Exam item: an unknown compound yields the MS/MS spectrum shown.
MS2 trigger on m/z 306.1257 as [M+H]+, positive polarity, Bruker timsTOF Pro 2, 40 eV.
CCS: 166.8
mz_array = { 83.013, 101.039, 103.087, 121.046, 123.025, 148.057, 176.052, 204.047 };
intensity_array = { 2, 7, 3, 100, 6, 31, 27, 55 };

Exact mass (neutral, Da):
305.1176
What's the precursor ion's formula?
C15H17FN3O3+
Assign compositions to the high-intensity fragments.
204.047 C11H7FNO2+; 176.052 C10H7FNO+; 148.057 C9H7FN+; 103.087 C4H11N2O+
Mass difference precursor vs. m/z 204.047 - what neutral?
C4H10N2O
Top-ranked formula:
C15H16FN3O3
Q: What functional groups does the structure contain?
amide, benzene ring, aryl fluoride
Proposed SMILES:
CCN(CC(N)=O)C(=O)Cc1coc(-c2ccc(F)cc2)n1
